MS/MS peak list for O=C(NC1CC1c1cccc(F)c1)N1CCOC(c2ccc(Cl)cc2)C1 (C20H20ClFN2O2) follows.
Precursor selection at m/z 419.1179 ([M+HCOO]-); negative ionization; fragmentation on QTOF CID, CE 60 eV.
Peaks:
[153.011, 100] C8H6ClO-
[166.044, 61]
[110.999, 26]
[177.055, 19]
[135.026, 14]
[166.039, 10]
[121.046, 9] C8H6F-
[176.053, 9] C10H7FNO-
